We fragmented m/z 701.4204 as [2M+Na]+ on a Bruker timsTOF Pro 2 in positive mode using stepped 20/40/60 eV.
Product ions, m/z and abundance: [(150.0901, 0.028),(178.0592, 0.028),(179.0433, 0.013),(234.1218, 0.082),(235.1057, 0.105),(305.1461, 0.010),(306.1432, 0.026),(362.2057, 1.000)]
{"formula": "C17H29N3O4", "smiles": "c1(C(C)(C)C)noc(CCCC(=O)NC(C)(C)C(C)(C)C(=O)O)n1"}
